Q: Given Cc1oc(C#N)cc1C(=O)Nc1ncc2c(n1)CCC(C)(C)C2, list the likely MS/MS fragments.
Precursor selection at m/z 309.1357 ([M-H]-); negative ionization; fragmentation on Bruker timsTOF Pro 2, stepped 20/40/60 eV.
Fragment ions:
strong (>30%): 106.0306 176.1203 309.1368
medium (5-30%): 79.0194 282.1256
weak (<5%): 202.0984
CCS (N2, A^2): 185.1
